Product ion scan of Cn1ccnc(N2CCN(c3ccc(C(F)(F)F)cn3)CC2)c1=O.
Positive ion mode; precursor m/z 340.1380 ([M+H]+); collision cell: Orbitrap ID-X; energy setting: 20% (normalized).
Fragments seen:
high:
152.082 189.063 340.137
low:
215.079 216.074
